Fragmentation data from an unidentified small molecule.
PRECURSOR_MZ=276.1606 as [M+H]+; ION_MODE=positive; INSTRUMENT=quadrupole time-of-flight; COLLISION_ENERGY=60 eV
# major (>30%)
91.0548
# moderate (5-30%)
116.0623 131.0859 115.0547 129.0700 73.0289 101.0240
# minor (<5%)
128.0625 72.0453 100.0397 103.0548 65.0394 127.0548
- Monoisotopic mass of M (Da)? 275.1521
- Proposed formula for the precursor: C16H22NO3+
- Identify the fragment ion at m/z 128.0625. C10H8+
- Loss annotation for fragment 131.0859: C6H11NO3
- what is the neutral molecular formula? C16H21NO3
- Connectivity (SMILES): CCOC(=O)CCC(=O)NC1(C)Cc2ccccc2C1
- Which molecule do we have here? ethyl 3-[(2-methyl-2,3-dihydro-1H-inden-2-yl)carbamoyl]propanoate
